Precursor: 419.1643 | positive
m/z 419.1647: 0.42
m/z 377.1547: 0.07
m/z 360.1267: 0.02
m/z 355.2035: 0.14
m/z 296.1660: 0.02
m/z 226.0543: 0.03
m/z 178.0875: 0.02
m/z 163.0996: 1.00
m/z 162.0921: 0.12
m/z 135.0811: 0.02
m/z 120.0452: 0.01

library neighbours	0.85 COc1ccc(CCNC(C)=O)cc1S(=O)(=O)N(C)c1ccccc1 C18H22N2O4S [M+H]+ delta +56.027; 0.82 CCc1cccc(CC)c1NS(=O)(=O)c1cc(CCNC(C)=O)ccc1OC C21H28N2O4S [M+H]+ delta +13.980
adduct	[M+H]+
neutral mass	418.1562
formula	C21H26N2O5S
fragments	377.1547 C19H25N2O4S+, 163.0996 C10H13NO+, 162.0921 C10H12NO+
smiles	COc1ccc(CCNC(C)=O)cc1S(=O)(=O)N1CC(C)(C)Oc2ccccc21
instrument	Bruker timsTOF Pro 2
collision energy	20 eV
ccs	199.7
